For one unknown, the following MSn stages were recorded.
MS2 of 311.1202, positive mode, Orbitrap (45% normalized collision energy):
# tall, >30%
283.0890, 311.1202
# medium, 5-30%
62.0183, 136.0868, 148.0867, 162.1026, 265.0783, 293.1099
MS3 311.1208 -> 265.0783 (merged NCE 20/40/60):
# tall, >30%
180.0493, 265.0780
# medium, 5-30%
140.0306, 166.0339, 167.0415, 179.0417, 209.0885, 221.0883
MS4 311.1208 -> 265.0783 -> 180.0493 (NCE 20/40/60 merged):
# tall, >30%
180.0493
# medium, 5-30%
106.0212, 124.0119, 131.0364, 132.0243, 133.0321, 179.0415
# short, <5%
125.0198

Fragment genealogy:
C15H17F2N2O3+ -(C2H6O)-> C13H11F2N2O2+
Adduct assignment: [M+H]+
Top-ranked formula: C15H16F2N2O3
Propose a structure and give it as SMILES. CCCNc1c(F)cc2c(=O)c(C(=O)O)cn(CC)c2c1F
